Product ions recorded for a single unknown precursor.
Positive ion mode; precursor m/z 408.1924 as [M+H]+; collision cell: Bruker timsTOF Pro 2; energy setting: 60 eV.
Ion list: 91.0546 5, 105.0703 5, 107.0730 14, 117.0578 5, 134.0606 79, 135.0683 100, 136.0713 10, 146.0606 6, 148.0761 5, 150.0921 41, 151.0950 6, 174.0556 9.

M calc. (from [M+H]+): 408.1924 - 1.0073 = 407.1851 Da
Considering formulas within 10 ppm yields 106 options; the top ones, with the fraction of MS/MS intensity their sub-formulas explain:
C16H25N9O2S -0.2 ppm, 94%
C20H26FN3O5 -1.3 ppm, 94%
C23H25N3O4 +1.5 ppm, 94%
C21H30NO5P -2.5 ppm, 94%
Fragment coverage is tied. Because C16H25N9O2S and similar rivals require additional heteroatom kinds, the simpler C23H25N3O4 is chosen (+1.5 ppm; RDBE 13).
Interpretation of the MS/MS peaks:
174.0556 C10H8NO2+, loss of C13H18N2O2
150.0921 C9H12NO+, loss of C14H14N2O3
148.0761 C9H10NO+, loss of C14H16N2O3
146.0606 C9H8NO+, loss of C14H18N2O3
135.0683 C8H9NO+, loss of C15H17N2O3
134.0606 C8H8NO+, loss of C15H18N2O3
107.0730 C7H9N+, loss of C16H17N2O4
105.0703 C8H9+, loss of C15H17N3O4
91.0546 C7H7+, loss of C16H19N3O4
The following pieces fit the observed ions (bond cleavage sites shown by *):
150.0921 *CN(*)c1cc(C)ccc1OC
148.0761 *CN(*)c1cc(C)ccc1OC
135.0683 *N(*)c1cc(C)ccc1OC
134.0606 *N(*)c1cc(C)ccc1OC
Solution: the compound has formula C23H25N3O4 and SMILES COc1ccc(C)cc1N1CC(C(=O)Nc2cccc(C(=O)NC3CC3)c2)CC1=O.
